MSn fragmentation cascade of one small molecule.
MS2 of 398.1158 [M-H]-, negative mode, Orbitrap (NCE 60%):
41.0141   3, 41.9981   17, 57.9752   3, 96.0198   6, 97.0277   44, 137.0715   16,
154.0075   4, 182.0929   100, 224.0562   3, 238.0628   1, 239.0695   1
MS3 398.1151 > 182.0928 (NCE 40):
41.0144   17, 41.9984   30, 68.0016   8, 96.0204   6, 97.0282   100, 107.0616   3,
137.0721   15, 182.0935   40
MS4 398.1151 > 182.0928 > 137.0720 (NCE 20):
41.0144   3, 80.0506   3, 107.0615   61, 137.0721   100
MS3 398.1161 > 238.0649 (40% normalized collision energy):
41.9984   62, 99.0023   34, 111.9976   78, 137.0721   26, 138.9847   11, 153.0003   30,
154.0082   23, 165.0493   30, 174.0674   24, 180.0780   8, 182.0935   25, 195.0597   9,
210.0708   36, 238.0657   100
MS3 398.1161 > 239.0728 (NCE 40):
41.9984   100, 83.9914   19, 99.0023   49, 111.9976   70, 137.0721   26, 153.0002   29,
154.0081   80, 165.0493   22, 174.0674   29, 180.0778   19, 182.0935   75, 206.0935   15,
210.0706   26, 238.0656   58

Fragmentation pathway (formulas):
C18H19F3N3O2S- -(C8H7F3)-> C10H12N3O2S-
- What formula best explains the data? C18H20F3N3O2S
- In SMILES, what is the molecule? C(N)(C(=O)Nc1ncc(Cc2ccc(C(F)(F)F)cc2)s1)C1CCOCC1
